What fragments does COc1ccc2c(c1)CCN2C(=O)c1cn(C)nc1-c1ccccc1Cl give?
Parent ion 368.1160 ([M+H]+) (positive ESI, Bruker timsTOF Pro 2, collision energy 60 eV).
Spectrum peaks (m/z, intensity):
strong (>30%): 150.011 178.006 184.063 219.032 [C11H8ClN2O+]
medium (5-30%): 123.000 127.055 128.060 133.053 155.060 [C10H7N2+] 156.069 [C10H8N2+] 163.992 176.014 183.056 [C11H7N2O+]
weak (<5%): 111.000 [C6H4Cl+] 164.027 204.009
CCS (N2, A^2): 186.1
